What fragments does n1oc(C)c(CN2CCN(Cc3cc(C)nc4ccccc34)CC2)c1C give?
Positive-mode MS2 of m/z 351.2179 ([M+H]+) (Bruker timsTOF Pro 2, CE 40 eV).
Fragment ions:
low (≤ 5 %):
97.077 98.084 185.108 197.108 208.144
mid (5–30 %):
68.050 99.092 110.061 143.074 157.089 158.097 170.097 171.093 241.157
high (> 30 %):
144.081
CCS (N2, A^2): 196.6
